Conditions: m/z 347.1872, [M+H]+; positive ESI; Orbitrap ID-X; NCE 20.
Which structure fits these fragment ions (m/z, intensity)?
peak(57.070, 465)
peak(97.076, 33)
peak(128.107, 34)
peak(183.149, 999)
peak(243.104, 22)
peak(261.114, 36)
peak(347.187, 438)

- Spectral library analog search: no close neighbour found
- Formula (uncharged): C18H23FN4O2
- Determine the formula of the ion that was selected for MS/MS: C18H24FN4O2+
- Annotate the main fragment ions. 261.114 C13H14FN4O+, 183.149 C10H19N2O+, 128.107 C7H14NO+, 97.076 C5H9N2+, 57.070 C4H9+
- Peaks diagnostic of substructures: 57.070 = butyl cation
- Which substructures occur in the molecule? amide; tertiary amine; benzene ring; piperazine; aryl fluoride
- Assigned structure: CC(C)(C)C(=O)N1CCN(Cc2noc(-c3ccc(F)cc3)n2)CC1
